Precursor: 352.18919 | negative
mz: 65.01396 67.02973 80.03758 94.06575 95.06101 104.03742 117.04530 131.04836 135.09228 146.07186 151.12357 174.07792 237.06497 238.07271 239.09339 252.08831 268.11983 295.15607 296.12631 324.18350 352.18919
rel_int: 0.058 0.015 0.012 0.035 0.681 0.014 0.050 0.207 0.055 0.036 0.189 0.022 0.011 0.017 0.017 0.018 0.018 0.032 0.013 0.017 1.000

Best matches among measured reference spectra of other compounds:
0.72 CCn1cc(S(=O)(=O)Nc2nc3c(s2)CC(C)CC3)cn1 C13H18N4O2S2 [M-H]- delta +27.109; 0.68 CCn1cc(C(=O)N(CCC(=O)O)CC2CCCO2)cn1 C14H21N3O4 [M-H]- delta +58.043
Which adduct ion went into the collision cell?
[M-H]-
Which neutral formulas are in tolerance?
C18H23N7O (+0.2 ppm), C10H24F5N7O (+0.6 ppm), C14H28FN3O6 (+0.7 ppm), C15H24FN7O2 (-3.1 ppm), C17H27N3O5 (+4.0 ppm); 19 CHNOPSFCl formulas within 5 ppm
Predicted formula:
C18H23N7O
Structure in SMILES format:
CCc1c(C(=O)Nc2cccc(-c3nnnn3C)c2)cnn1C(C)(C)C
Identified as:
1-tert-butyl-5-ethyl-N-[3-(1-methyl-1H-1,2,3,4-tetrazol-5-yl)phenyl]-1H-pyrazole-4-carboxamide
Which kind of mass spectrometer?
Orbitrap ID-X
Which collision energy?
NCE 20/45/60 merged
